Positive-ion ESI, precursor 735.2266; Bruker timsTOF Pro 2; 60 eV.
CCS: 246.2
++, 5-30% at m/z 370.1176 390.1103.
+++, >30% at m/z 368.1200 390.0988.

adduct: [2M+H]+
formula: C18H17N5O2S
rdbe: 13
